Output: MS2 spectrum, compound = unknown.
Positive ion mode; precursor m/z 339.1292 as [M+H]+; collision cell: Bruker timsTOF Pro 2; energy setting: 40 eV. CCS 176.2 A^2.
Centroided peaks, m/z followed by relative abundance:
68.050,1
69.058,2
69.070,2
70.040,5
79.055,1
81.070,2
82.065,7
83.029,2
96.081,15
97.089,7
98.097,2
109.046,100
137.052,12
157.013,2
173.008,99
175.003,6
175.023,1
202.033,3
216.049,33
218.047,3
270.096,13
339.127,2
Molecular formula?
C15H19FN4O2S
Structure, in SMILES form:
n1cnn(CC2CCCN(S(=O)(=O)c3ccc(C)c(F)c3)C2)c1
